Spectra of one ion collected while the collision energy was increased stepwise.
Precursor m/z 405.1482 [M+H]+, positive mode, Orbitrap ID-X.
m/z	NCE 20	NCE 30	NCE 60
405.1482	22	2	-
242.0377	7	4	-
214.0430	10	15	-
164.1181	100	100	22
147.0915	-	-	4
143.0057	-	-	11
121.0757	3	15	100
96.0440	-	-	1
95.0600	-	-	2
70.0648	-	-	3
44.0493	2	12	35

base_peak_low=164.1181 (C9H14N3+); base_peak_high=121.0757 (C7H9N2+)
{"fragments": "214.0430 C10H10ClFNO+; 164.1181 C9H14N3+; 143.0057 C7H5ClF+; 121.0757 C7H9N2+; 44.0493 C2H6N+", "formula": "C20H22ClFN4O2", "smiles": "CC(NC(=O)Cc1c(F)cccc1Cl)C(=O)N1CCN(c2ccccn2)CC1", "name": "2-(2-CHLORO-6-FLUOROPHENYL)-N-{1-OXO-1-[4-(PYRIDIN-2-YL)PIPERAZIN-1-YL]PROPAN-2-YL}ACETAMIDE"}
